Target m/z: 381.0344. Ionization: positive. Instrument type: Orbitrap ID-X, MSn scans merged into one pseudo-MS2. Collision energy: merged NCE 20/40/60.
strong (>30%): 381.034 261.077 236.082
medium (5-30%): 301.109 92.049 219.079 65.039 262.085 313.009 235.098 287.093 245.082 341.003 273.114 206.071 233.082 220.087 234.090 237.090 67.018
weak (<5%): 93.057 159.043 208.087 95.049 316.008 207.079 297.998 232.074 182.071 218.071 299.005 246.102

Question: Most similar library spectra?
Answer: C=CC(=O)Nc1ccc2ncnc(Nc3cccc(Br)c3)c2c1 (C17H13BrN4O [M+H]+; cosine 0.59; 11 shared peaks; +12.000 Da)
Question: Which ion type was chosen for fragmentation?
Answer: [M+H]+
Question: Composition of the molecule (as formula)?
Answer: C18H13BrN4O
Question: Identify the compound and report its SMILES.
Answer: CC#CC(=O)Nc1ccc2ncnc(Nc3cccc(Br)c3)c2c1
